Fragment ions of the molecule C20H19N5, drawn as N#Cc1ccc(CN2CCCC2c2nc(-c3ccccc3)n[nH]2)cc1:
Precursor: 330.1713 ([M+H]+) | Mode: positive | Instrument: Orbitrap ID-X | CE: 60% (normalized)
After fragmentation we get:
(116.0491, 100) C8H6N+
(146.0711, 13) C8H8N3+
(185.1074, 27) C12H13N2+
